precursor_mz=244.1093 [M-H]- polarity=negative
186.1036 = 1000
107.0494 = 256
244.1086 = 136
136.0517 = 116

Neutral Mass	245.1164
Formula	C13H15N3O2
Fragments	186.1036 C11H12N3-, 136.0517 C6H6N3O-, 107.0494 C7H7O-
Rdbe	8
Name	N-(3-methyl-1H-pyrazol-5-yl)-2-(3-methylphenoxy)acetamide
Smiles	c1ccc(OCC(=O)Nc2cc(C)n[nH]2)cc1C
Instrument	Bruker timsTOF Pro 2
Collision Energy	20 eV
Ccs	180.7
